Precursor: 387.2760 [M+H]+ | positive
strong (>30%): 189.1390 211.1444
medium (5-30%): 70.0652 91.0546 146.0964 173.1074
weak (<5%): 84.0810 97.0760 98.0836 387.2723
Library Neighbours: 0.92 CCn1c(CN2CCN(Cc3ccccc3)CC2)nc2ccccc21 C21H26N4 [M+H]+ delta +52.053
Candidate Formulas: C15H34N10S (-0.4 ppm), C22H34N4O2 (+1.4 ppm), C17H35ClN8 (+3.6 ppm); 26 CHNOPSFCl formulas within 10 ppm
Formula: C22H34N4O2
Fragments: 211.1444 C11H19N2O2+; 189.1390 C12H17N2+; 173.1074 C11H13N2+; 146.0964 C10H12N+; 91.0546 C7H7+
Groups: amide, tertiary amine, benzene ring, piperazine, morpholine, pyrrolidine
Smiles: O=C(CN1CCN(Cc2ccccc2)CC1)N1CCCC1CN1CCOCC1
Instrument: Bruker timsTOF Pro 2
Collision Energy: 40 eV
Ccs: 203.2
